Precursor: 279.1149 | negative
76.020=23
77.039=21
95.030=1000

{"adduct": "[M-H]-", "neutral_mass": "280.1223", "candidate_formulas": "C14H17FN2O3 (-0.5 ppm), C11H18F2N2O4 (-4.6 ppm), C7H14F2N8O2 (+5.0 ppm), C9H21ClN6S (-5.4 ppm), C10H13FN8O (+9.1 ppm); 23 CHNOPSFCl formulas within 10 ppm", "formula": "C14H17FN2O3", "precursor_ion": "C14H16FN2O3-", "fragments": "95.030 C6H4F-", "groups": "amide, benzene ring, aryl fluoride", "smiles": "NC(=O)C(NC(=O)C1CCCCO1)c1ccc(F)cc1", "instrument": "Bruker timsTOF Pro 2", "collision_energy": "60 eV", "ccs": "165.0"}
